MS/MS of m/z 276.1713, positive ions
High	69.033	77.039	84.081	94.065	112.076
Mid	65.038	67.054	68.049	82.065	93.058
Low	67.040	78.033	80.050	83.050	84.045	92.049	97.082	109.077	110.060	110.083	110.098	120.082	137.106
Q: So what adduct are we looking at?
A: [M+H]+
Q: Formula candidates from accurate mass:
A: C12H22FN3O3 (-1.8 ppm), C15H21N3O2 (+2.3 ppm), C10H22ClN7 (+5.5 ppm), C8H18FN9O (+8.0 ppm); 9 CHNOPSFCl formulas within 10 ppm
Q: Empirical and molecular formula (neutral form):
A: C15H21N3O2
Q: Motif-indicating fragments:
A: 84.081 = tetrahydropyridinium (piperidine type)
Q: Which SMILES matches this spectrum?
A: O=C(C1CC1)N1CCC(c2nc(C3CCC3)no2)CC1
Q: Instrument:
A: Bruker timsTOF Pro 2
Q: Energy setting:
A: 60 eV
Q: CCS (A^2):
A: 167.9
